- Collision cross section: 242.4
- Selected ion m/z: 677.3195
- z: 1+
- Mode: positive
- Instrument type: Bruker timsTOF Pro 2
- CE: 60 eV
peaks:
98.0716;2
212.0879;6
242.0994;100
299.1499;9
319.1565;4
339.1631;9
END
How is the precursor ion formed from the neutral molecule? [2M+H]+. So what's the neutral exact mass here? 338.1554. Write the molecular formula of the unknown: C16H20F2N4O2. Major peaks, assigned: 339.1631 C16H21F2N4O2+; 319.1565 C16H20FN4O2+; 299.1499 C16H19N4O2+; 212.0879 C11H12F2NO+. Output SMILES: Cc1nnc(CN2CCOC(c3cccc(OC(F)F)c3)C2)n1C.
